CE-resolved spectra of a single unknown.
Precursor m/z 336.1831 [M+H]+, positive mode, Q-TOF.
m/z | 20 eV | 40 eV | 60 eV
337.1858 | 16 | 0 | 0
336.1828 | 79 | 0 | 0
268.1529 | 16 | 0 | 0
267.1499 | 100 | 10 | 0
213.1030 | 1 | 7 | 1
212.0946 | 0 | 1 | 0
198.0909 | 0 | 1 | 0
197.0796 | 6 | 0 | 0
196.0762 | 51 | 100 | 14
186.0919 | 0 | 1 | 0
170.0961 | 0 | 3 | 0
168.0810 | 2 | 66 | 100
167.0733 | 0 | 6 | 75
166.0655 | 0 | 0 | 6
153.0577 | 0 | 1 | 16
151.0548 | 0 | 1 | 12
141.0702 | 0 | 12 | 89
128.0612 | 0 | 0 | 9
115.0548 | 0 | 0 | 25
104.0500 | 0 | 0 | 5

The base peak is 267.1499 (C17H19N2O+) when the collision energy is low and 168.0810 (C12H10N+) when it is high.
fragments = 267.1499 C17H19N2O+, 196.0762 C13H10NO+, 168.0810 C12H10N+, 167.0733 C12H9N+, 153.0577 C11H7N+, 151.0548 C12H7+
formula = C19H21N5O
smiles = Cc1nc(-c2ccccc2)ccc1C(=O)NC(C)C(C)n1cncn1
